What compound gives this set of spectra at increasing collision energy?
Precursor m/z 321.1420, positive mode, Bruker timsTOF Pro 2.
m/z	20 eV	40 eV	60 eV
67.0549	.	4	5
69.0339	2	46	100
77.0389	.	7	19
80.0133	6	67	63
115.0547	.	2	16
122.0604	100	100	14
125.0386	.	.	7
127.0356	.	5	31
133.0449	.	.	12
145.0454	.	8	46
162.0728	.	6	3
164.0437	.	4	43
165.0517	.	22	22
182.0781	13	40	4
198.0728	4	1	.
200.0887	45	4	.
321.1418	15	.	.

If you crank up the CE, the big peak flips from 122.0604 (C7H8NO+) to 69.0339 (C4H5O+).
Adduct: [M+H]+
Fragments: 200.0887 C10H12F2NO+; 182.0781 C10H10F2N+; 165.0517 C10H7F2+; 164.0437 C10H6F2+; 133.0449 C9H6F+; 127.0356 C7H5F2+; 122.0604 C7H8NO+; 80.0133 C4H2NO+
Formula: C17H18F2N2O2
Smiles: OC1CC(c2cc(F)ccc2F)N(Cc2cnoc2C2CC2)C1
